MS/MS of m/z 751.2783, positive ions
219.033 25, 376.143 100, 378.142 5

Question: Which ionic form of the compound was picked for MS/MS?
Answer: [2M+H]+
Question: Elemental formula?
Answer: C19H22ClN3O3
Question: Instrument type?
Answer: Bruker timsTOF Pro 2
Question: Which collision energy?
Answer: 40 eV
Question: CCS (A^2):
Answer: 252.7
